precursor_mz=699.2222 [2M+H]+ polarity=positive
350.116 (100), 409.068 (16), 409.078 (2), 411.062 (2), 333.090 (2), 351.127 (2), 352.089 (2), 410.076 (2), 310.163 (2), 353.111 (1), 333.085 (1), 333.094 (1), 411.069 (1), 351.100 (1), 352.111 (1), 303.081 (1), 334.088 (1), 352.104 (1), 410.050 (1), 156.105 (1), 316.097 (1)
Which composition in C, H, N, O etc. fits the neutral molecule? C14H18F3N3O2S. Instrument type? Bruker timsTOF Pro 2. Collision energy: 40 eV. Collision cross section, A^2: 248.2.
